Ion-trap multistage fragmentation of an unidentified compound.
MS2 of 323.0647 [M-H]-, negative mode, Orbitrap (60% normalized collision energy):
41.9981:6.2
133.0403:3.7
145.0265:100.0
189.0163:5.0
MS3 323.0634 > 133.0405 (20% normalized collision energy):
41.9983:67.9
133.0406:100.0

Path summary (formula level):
C15H10F3N2O3- -(C8H5F3O2)-> C7H5N2O-
Which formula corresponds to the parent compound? C15H11F3N2O3. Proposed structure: Cc1cccc(NC(=O)c2ccc(C(F)(F)F)cc2C(=O)O)n1.
